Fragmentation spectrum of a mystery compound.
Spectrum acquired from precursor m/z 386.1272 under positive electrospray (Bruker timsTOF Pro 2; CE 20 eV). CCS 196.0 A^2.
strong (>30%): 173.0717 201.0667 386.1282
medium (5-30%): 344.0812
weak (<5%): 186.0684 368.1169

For [M+H]+ the neutral molecule weighs 386.1272 - 1.0073 = 385.1199.
Elemental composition C20H20ClN3O3 (+1.6 ppm, RDBE 12), picked from 123 formulas within 10 ppm.
Reading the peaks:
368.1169 C20H19ClN3O2+, loss of water (H2O)
344.0812 C17H15ClN3O3+, loss of propene (C3H6)
201.0667 C11H9N2O2+, loss of C9H12ClNO
186.0684 C9H13ClNO+, loss of C11H8N2O2
173.0717 C10H9N2O+, loss of C10H12ClNO2
Substructure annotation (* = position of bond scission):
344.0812 *Oc1ccc(NC(=O)Cc2nn(C)c(=O)c3ccccc23)cc1Cl
201.0667 *C(=O)Cc1nn(C)c(=O)c2ccccc12
186.0684 *Nc1ccc(OC(C)C)c(Cl)c1
173.0717 *Cc1nn(C)c(=O)c2ccccc12
We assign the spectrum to N-[3-chloro-4-(propan-2-yloxy)phenyl]-2-(3-methyl-4-oxo-3,4-dihydrophthalazin-1-yl)acetamide, formula C20H20ClN3O3, SMILES CC(C)Oc1ccc(NC(=O)Cc2nn(C)c(=O)c3ccccc23)cc1Cl.
